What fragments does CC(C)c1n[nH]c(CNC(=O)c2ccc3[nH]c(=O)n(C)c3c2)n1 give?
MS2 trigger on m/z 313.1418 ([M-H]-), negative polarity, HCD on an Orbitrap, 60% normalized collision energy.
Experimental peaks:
190.062	74	C9H8N3O2-
175.038	22
172.051	29	C9H6N3O-
157.027	6
147.056	100	C8H7N2O-
146.048	3
139.098	52	C6H11N4-
132.032	25
123.080	4	C6H9N3-
110.072	6	C5H8N3-
41.998	58	CNO-
41.014	6
